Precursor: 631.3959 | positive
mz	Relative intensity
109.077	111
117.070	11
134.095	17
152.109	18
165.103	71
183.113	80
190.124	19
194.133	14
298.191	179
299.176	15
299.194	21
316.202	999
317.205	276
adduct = [2M+H]+
formula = C18H25N3O2
name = 3-(3,5-dimethyl-1H-pyrazol-4-yl)-N-(2-hydroxy-3-phenylpropyl)-2-methylpropanamide
smiles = Cc1n[nH]c(C)c1CC(C)C(=O)NCC(O)Cc1ccccc1
instrument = Bruker timsTOF Pro 2
collision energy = 40 eV
ccs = 243.1
